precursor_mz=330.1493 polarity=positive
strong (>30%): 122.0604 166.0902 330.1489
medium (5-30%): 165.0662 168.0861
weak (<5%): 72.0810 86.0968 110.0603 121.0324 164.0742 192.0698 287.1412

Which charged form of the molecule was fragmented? [M+H]+
Theoretical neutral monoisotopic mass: 329.1409
Proposed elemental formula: C14H23N3O4S
Substructures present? sulfone; methoxy; urea; pyridine
Annotation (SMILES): CCN(C(=O)NCc1ccc(OC)nc1)C(C)CS(C)(=O)=O
Instrument: Bruker timsTOF Pro 2
CE: 20 eV
Collision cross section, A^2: 170.9
